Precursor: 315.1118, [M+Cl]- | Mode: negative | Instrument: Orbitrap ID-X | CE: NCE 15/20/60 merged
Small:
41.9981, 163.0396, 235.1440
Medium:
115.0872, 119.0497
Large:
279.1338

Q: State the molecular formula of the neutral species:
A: C14H20N2O4
Q: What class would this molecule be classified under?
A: Amino acids, peptides, and analogues
Q: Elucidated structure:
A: CC(C)C(N)C(=O)NC(Cc1ccc(O)cc1)C(=O)O
Q: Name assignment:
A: Val-Tyr
